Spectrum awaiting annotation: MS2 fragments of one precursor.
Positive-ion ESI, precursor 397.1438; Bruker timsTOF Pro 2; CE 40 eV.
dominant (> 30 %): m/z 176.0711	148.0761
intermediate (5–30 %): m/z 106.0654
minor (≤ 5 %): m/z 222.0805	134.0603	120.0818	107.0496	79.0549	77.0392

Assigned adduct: [M+H]+. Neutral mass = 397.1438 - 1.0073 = 396.1365 Da.
10 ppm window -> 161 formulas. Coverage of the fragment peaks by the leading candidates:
C19H20N6O2S -0.8 ppm, 100%
C13H19F3N6O5 -1.0 ppm, 100%
C14H21ClN10S +1.3 ppm, 100%
C20H26Cl2N2O2 -1.5 ppm, 100%
C21H21ClN4O2 +3.1 ppm, 100%
Tie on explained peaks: C21H21ClN4O2 vs C19H20N6O2S. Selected C21H21ClN4O2 at +3.1 ppm, RDBE 13.
Explaining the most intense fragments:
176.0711 C10H10NO2+, loss of C11H12ClN3
148.0761 C9H10NO+, loss of C12H12ClN3O
106.0654 C7H8N+, loss of C14H14ClN3O2
79.0549 C6H7+, loss of C15H15ClN4O2
Here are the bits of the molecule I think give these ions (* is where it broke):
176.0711 *C(=O)c1cc(NC(C)=O)ccc1C
148.0761 *c1cc(NC(C)=O)ccc1C
106.0654 *Nc1ccc(C)c(*)c1
79.0549 *c1ccc(*)cc1
Pretty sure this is N-[1-(4-chlorophenyl)-3,4-dimethyl-1H-pyrazol-5-yl]-5-acetamido-2-methylbenzamide, C21H21ClN4O2, SMILES CC(=O)Nc1ccc(C)c(C(=O)Nc2c(C)c(C)nn2-c2ccc(Cl)cc2)c1.
